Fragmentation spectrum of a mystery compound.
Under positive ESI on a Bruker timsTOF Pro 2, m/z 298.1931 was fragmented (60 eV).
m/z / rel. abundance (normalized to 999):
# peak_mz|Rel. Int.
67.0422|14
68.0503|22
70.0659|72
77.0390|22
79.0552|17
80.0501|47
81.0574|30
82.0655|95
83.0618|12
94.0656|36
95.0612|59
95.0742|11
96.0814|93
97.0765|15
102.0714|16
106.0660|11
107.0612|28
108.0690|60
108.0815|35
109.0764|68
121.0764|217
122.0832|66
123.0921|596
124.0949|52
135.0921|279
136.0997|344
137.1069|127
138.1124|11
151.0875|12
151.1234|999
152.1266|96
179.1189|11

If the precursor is [M+H]+, then M = 298.1931 - 1.0073 = 297.1858 Da.
13 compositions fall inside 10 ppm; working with C15H24FN3O2 (+1.9 ppm; RDBE 5).
What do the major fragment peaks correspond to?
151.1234 C9H15N2+, loss of C6H10FNO2
136.0997 C8H12N2+, loss of C7H13FNO2
135.0921 C8H11N2+, loss of C7H14FNO2
123.0921 C7H11N2+, loss of C8H14FNO2
121.0764 C7H9N2+, loss of C8H16FNO2
96.0814 C6H10N+, loss of C9H15FN2O2
82.0655 C5H8N+, loss of C10H17FN2O2
Substructures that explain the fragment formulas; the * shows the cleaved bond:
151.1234 *Cc1c(CC)nn(C)c1CC
136.0997 *c1c(CC)nn(C)c1CC
135.0921 *c1c(CC)nn(C)c1CC
Annotation: CCc1nn(C)c(CC)c1CC(=O)N1CC(F)CC1CO, C15H24FN3O2
